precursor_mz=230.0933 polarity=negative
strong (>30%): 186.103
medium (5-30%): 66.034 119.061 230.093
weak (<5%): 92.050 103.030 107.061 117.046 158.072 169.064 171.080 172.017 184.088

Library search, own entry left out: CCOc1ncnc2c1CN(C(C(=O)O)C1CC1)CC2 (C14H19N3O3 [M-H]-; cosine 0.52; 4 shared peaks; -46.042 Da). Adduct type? [M-H]-. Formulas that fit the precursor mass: C12H13N3O2 (-0.9 ppm), C9H17ClF3N (+1.8 ppm), C7H14ClN7 (+2.8 ppm), C7H13F4N3O (+4.8 ppm), C7H16F3N3S (-4.9 ppm). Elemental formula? C12H13N3O2. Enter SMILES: Cc1cnc2c(c1)c(C1CC1)nn2CC(=O)O. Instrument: Orbitrap ID-X. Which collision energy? NCE 20.
